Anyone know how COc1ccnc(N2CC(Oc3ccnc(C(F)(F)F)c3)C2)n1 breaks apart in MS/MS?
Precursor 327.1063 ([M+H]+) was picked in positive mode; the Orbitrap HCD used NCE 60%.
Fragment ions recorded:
69.0444/22 70.0285/5 81.0444/3 82.0284/17 95.0601/10 108.0442/4 109.0393/100 124.0391/3 126.0660/3 127.0500/10 138.0660/80 150.0661/25 164.0818/16 176.0319/3 182.0413/12 200.0521/3 202.0477/2
